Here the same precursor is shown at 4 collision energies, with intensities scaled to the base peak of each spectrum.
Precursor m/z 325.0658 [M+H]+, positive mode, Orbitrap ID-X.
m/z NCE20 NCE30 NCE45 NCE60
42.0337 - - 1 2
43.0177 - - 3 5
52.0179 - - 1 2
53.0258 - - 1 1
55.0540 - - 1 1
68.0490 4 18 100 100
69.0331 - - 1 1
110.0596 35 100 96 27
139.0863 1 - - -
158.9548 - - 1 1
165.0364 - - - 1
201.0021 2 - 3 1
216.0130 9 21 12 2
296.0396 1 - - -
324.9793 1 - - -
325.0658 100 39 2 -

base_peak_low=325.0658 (C13H18BrN4O+); base_peak_high=68.0490 (C4H6N+)
- Composition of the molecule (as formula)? C13H17BrN4O
- Deduced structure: Cc1noc(C)c1CN1CC(Cn2cc(Br)cn2)C1
